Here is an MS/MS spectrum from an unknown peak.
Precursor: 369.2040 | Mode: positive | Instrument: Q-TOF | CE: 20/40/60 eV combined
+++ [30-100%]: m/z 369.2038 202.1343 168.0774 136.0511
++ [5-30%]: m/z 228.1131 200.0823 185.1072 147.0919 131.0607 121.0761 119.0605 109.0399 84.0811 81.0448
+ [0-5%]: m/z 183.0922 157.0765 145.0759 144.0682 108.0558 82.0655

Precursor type [M+H]+; M(neutral) = 369.2040 - 1.0073 = 368.1967 Da.
My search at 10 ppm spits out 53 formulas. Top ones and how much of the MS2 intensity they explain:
C16H25FN6O3 -1.3 ppm, 93%
C19H24N6O2 +1.8 ppm, 100%
C17H29N4O3P -2.7 ppm, 93%
C18H29ClN4O2 -3.2 ppm, 90%
C16H28N6O2S -7.4 ppm, 93%
Best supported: C19H24N6O2, mass error +1.8 ppm, RDBE 11.
Assign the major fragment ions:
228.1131 C13H14N3O+, loss of C6H11N3O
202.1343 C12H16N3+, loss of C7H9N3O2
200.0823 C11H10N3O+, loss of C8H15N3O
168.0774 C7H10N3O2+, loss of C12H15N3
136.0511 C6H6N3O+, loss of C13H19N3O
131.0607 C8H7N2+, loss of C11H18N4O2
119.0605 C7H7N2+, loss of C12H18N4O2
109.0399 C5H5N2O+, loss of C14H20N4O
84.0811 C5H10N+, loss of C14H15N5O2; tetrahydropyridinium (piperidine type)
Observed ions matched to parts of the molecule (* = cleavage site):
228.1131 *C(=O)N1CCC(c2c[nH]c3ncccc23)CC1
202.1343 *N1CCC(c2c[nH]c3ncccc23)CC1
168.0774 *C(=O)Nc1cnn(CCOC)c1
136.0511 *CCn1cc(NC(*)=O)cn1
The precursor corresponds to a C19H24N6O2 species with structure COCCn1cc(NC(=O)N2CCC(c3c[nH]c4ncccc34)CC2)cn1.
